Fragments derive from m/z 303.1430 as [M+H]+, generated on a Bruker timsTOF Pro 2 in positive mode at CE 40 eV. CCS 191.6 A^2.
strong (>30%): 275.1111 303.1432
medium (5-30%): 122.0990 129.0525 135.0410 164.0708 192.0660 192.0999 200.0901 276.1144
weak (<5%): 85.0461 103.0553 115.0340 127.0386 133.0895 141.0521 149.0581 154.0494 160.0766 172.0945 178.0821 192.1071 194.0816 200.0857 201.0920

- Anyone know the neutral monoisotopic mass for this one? 302.1354
- Precursor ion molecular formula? C13H18F3N4O+
- Which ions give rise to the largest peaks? 275.1111 C11H14F3N4O+, 200.0901 C10H12F2NO+, 192.0999 C9H13F3N+, 149.0581 C7H8F3+, 135.0410 C6H6F3+
- What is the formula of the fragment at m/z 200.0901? C10H12F2NO+
- From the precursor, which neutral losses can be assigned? C2H4 (ethylene) to 275.1111
- Formula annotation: C13H17F3N4O
- Rings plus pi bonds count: 6
- Which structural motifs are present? amide, piperidine, trifluoromethyl
- Report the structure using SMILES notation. Cn1nncc1C(=O)N1CCC(C(F)(F)F)C2(CCC2)C1
